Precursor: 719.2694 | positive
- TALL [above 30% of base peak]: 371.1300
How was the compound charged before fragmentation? [2M+Na]+. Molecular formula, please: C17H18F2N4O2. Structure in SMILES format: CC(C)Cn1ncc(C(=O)NCc2nc3ccccc3o2)c1C(F)F. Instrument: Bruker timsTOF Pro 2. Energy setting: 60 eV. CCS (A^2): 256.8.
